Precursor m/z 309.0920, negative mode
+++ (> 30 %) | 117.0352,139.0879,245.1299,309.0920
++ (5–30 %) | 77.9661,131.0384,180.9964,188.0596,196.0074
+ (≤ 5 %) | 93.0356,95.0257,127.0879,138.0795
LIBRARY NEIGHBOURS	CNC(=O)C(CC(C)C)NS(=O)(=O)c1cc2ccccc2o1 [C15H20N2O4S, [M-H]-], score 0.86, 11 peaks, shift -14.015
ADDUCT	[M-H]-
CANDIDATE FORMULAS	C14H18N2O4S (+1.8 ppm), C13H23ClO4S (-4.1 ppm), C11H22N2O4S2 (-9.1 ppm); 55 CHNOPSFCl formulas within 10 ppm
FORMULA	C14H18N2O4S
FRAGMENTS	196.0074 C8H6NO3S-, 180.9964 C8H5O3S-, 117.0352 C8H5O-
SMILES	CCC(C)C(NS(=O)(=O)c1cc2ccccc2o1)C(N)=O
INSTRUMENT	Bruker timsTOF Pro 2
COLLISION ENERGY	20/40/60 eV combined
CCS	170.3
